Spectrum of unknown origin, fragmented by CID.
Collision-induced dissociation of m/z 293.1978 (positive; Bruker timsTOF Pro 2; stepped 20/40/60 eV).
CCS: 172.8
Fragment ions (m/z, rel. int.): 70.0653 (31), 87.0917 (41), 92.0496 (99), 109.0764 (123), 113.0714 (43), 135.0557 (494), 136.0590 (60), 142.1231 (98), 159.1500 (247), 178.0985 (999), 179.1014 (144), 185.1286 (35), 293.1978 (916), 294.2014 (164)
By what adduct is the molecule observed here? [M+H]+
Determine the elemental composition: C15H24N4O2
Give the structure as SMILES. Cc1cc(NC(=O)NCCN2CCOCC2(C)C)ccn1
Identified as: 1-[2-(3,3-dimethylmorpholin-4-yl)ethyl]-3-(2-methylpyridin-4-yl)urea
